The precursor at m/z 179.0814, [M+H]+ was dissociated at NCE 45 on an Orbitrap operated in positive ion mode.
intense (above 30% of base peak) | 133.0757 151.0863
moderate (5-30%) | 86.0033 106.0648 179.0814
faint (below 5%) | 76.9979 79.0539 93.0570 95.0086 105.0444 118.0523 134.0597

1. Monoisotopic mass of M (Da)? 178.0742
2. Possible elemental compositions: C9H10N2O2 (-0.6 ppm), C4H11ClN6 (+4.2 ppm)
3. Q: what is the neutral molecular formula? C9H10N2O2
4. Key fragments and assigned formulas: 151.0863 C8H11N2O+; 133.0757 C8H9N2+; 106.0648 C7H8N+; 105.0444 C6H5N2+
5. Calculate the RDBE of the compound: 6
6. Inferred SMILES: c1cc2c(nc1C(=O)O)CCCN2
